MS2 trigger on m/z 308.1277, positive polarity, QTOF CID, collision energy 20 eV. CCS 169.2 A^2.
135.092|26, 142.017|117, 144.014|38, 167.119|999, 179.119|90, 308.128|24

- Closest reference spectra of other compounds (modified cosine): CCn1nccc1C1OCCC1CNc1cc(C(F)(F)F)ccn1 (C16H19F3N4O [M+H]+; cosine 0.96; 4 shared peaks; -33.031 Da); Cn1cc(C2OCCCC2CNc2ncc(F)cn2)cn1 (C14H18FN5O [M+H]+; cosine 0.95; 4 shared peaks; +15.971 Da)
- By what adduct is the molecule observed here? [M+H]+
- Formula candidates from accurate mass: C6H20Cl2FN9 (+0.5 ppm), C14H18ClN5O (+1.4 ppm), C12H23ClN3O2P (-4.0 ppm), C11H21F4NO2S (-8.1 ppm); 39 CHNOPSFCl formulas within 10 ppm
- Formula: C14H18ClN5O
- Assign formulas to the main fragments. 179.119 C10H15N2O+; 167.119 C9H15N2O+; 142.017 C5H5ClN3+
- Please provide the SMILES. c1(C2OCCCC2CNc2ncc(Cl)cn2)cnn(C)c1
- Give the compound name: 5-chloro-N-{[(2R,3S)-2-(1-methyl-1H-pyrazol-4-yl)oxan-3-yl]methyl}pyrimidin-2-amine
